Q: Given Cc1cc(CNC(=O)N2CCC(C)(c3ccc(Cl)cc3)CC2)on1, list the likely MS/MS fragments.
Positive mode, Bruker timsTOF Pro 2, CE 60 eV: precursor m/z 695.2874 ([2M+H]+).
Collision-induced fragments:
139.050 [0.09] [C6H7N2O2+] 151.032 [0.12] [C9H8Cl+] 210.105 [0.38] [C12H17ClN+] 236.084 [1.00] [C13H15ClNO+] 348.148 [0.18] [C18H23ClN3O2+]
